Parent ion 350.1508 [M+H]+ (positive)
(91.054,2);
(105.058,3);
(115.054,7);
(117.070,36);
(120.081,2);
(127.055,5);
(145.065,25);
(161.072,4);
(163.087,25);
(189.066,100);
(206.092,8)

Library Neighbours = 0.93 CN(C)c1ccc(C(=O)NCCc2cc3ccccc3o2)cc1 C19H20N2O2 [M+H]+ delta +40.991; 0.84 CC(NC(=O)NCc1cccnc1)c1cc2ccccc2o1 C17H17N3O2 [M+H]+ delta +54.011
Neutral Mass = 349.1426
Formula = C20H19N3O3
Fragments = 189.066 C10H9N2O2+; 163.087 C9H11N2O+; 117.070 C9H9+
Smiles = O=C(NCCc1cc2ccccc2o1)c1ccc(N2CCNC2=O)cc1
Instrument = Bruker timsTOF Pro 2
Collision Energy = 40 eV
Ccs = 189.1
